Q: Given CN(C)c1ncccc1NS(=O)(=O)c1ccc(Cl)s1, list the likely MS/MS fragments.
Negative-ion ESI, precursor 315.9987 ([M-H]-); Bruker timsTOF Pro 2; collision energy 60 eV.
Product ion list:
63.963  0.06 = O2S-; 79.973  0.91 = C4S-; 80.981  1.00 = C4HS-; 94.983  0.18; 116.958  0.38 = C4H2ClS-; 118.040  0.10 = C6H4N3-; 142.041  0.14; 186.014  0.21; 200.031  0.04; 201.030  0.02
Ion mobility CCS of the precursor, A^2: 165.5
